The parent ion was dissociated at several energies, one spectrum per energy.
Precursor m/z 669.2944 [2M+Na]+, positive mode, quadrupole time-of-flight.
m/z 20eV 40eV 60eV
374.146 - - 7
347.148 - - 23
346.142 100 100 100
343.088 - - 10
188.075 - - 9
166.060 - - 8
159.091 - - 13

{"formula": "C20H21NO3", "smiles": "c1ccc(CC(=O)NC(C)c2oc3ccccc3c2C)cc1OC"}
